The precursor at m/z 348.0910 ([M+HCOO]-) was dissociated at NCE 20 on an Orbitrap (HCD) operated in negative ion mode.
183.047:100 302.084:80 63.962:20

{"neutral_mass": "303.0929", "formula": "C16H17NO3S", "fragments": "302.084 C16H16NO3S-, 63.962 O2S-", "rdbe": "9", "name": "2-[(4-methylbenzyl)sulfonyl]-N-phenylacetamide", "smiles": "Cc1ccc(CS(=O)(=O)CC(=O)Nc2ccccc2)cc1"}
